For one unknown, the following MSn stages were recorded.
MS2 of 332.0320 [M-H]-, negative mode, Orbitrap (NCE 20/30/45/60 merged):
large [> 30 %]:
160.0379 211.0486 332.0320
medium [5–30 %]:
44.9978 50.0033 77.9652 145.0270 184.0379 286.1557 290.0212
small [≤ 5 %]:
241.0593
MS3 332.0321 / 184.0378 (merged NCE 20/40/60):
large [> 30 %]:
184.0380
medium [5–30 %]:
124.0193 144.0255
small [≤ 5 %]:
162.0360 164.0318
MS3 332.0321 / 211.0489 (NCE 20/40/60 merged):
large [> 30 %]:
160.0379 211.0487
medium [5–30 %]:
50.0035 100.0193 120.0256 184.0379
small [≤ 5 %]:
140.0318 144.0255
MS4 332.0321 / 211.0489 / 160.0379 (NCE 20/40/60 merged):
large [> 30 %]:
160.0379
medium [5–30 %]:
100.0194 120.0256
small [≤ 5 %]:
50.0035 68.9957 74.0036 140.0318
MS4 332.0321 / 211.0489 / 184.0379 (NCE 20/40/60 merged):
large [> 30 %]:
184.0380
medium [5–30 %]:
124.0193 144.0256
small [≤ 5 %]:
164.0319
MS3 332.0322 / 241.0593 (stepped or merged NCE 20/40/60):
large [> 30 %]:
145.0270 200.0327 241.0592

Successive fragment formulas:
C12H9F3N3O3S-, minus C2H3NO3S gives C10H6F3N2-, minus C3HN gives C7H5F3N-
C12H9F3N3O3S-, minus C2H3NO3S gives C10H6F3N2-, minus CHN gives C9H5F3N-
Formula:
C12H10F3N3O3S
Annotated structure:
CC(=O)NS(=O)(=O)c1cnn(-c2cccc(C(F)(F)F)c2)c1
